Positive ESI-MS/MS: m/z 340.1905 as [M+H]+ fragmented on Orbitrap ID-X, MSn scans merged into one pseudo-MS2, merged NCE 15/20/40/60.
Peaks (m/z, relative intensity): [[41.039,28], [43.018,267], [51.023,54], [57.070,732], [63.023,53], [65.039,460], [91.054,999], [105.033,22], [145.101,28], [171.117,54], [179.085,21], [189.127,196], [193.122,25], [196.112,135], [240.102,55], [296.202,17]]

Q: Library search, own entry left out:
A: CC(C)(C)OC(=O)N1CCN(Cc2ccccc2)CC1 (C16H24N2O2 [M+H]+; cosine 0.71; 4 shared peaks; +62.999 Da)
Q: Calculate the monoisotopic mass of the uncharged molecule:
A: 339.1834
Q: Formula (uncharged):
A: C21H25NO3
Q: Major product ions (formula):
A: 240.102 C15H14NO2+; 196.112 C14H14N+; 189.127 C13H17O+; 171.117 C13H15+; 91.054 C7H7+; 65.039 C5H5+; 57.070 C4H9+; 43.018 C2H3O+
Q: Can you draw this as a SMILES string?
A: CC(C)(C)C(=O)CC(NC(=O)OCc1ccccc1)c1ccccc1
